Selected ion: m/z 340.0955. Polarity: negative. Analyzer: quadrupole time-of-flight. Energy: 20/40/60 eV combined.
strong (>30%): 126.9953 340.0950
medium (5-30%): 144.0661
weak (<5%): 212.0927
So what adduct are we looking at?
[M-H]-
neutral_monoisotopic_mass:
341.1030
What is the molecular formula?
C16H20ClNO5
Which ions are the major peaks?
212.0927 C10H14NO4-, 144.0661 C6H10NO3-, 126.9953 C6H4ClO-
What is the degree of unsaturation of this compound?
7
Report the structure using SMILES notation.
O=C(O)CC1CN(C(=O)CCCOc2ccccc2Cl)CCO1
